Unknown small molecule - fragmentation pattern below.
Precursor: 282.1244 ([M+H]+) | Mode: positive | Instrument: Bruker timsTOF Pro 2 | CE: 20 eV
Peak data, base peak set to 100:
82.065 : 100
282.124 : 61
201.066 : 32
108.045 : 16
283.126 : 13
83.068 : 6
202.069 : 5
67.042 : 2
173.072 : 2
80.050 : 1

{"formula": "C16H15N3O2", "smiles": "Cc1cnc(-c2cccc(NC(=O)c3cccn3C)c2)o1", "name": "1-methyl-N-[3-(5-methyl-1,3-oxazol-2-yl)phenyl]-1H-pyrrole-2-carboxamide"}
